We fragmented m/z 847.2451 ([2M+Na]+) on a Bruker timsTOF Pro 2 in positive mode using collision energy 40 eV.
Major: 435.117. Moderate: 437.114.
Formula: C19H20ClF3N4O
Fragments: 435.117 C19H20ClF3N4NaO+
